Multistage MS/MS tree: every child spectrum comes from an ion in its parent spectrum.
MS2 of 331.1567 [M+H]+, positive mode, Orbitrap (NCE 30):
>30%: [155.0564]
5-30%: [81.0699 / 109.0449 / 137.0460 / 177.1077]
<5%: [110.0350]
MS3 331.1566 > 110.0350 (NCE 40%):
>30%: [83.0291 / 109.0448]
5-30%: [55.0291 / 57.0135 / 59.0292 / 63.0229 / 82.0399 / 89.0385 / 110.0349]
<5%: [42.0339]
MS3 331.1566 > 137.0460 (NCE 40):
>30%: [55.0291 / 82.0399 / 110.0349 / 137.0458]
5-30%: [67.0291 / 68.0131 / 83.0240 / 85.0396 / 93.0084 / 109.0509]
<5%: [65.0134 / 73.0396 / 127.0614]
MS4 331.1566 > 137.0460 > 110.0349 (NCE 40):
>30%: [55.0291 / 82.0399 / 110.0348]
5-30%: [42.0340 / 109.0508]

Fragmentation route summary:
C17H20FN4O2+ -(C13H16FNO)-> C4H4N3O+
C17H20FN4O2+ -(C12H15FO)-> C5H5N4O+ -(CHN)-> C4H4N3O+
Formula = C17H19FN4O2
Smiles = O=C(NO)c1cnc(NC2(c3cccc(F)c3)CCCCC2)nc1
